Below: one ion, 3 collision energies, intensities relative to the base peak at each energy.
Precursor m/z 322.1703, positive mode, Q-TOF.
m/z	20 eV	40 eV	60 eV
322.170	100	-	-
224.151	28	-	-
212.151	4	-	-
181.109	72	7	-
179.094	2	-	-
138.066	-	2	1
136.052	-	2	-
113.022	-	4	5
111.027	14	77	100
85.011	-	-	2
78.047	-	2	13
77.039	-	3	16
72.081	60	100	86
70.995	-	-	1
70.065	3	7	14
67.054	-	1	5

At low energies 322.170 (C15H24N5OS+) dominates the spectrum; 111.027 (C6H7S+) does so at high energies.
1. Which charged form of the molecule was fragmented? [M+H]+
2. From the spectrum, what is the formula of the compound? C15H23N5OS
3. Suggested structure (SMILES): CN(C)CCn1cc(NC(=O)N(C)Cc2ccc(C)s2)cn1
